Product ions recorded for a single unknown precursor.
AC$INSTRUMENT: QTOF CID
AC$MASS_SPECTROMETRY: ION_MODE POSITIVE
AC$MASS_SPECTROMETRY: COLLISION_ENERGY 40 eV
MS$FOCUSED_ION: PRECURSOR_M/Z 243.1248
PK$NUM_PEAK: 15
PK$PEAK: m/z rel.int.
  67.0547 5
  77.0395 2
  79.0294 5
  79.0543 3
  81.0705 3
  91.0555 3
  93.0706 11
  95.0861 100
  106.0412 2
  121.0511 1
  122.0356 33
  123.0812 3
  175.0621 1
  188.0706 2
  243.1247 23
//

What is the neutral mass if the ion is [M+H]+? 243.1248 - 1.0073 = 242.1175 Da.
Accurate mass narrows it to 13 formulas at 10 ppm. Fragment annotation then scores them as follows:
C10H15FN4O2 -1.6 ppm, 100%
C13H14N4O +3.1 ppm, 100%
C12H19ClN2O -4.4 ppm, 100%
Candidate C13H14N4O preferred (+3.1 ppm, RDBE 9); candidates such as C10H15FN4O2 achieve the same coverage only with more heteroatom kinds.
Product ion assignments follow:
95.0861 C7H11+, loss of C6H4N4O
93.0706 C7H9+, loss of C6H6N4O
79.0543 C6H7+, loss of C7H8N4O
79.0294 C4H3N2+, loss of C9H12N2O
67.0547 C5H7+, loss of C8H8N4O
Fragment-to-structure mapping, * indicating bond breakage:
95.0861 *C1C2CCC1CC2
93.0706 *C1C2CCC1CC2
79.0543 *C1CCC(*)CC1
79.0294 *c1ccncn1
Our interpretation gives 4-(5-{bicyclo[2.2.1]heptan-7-yl}-1,2,4-oxadiazol-3-yl)pyrimidine (C13H14N4O): c1cc(-c2noc(C3C4CCC3CC4)n2)ncn1
Heads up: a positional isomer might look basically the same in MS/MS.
